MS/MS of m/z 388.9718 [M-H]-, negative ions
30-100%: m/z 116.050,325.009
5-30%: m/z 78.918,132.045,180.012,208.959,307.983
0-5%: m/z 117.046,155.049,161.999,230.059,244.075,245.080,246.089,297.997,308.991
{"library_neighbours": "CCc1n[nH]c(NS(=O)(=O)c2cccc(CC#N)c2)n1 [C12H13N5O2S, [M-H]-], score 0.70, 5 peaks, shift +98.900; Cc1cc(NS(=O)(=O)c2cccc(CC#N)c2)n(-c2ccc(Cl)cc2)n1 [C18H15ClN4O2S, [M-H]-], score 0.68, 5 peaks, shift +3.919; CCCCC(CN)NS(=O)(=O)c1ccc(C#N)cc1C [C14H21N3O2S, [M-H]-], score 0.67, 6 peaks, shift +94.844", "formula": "C15H11BrN4O2S", "smiles": "Cc1cc(C#N)ccc1S(=O)(=O)Nc1nc2cc(Br)ccc2[nH]1", "name": "N-(5-bromo-1H-1,3-benzodiazol-2-yl)-4-cyano-2-methylbenzene-1-sulfonamide", "instrument": "Bruker timsTOF Pro 2", "collision_energy": "40 eV", "ccs": "179.3"}
